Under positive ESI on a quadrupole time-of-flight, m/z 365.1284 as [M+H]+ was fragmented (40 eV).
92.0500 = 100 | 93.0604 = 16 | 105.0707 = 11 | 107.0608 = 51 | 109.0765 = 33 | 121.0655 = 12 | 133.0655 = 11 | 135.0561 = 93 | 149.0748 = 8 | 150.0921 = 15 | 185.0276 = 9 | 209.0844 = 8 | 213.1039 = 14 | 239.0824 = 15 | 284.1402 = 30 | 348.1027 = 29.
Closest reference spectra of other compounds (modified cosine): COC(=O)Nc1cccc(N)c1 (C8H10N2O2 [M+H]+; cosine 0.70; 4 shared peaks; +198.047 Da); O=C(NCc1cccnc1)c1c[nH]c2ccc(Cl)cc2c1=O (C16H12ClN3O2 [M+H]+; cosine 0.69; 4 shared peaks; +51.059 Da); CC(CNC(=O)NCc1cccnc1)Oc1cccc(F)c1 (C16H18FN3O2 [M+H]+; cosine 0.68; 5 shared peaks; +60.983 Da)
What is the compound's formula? C16H20N4O4S
Please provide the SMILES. COc1ccc(CCNC(=O)NCc2cccnc2)cc1S(N)(=O)=O
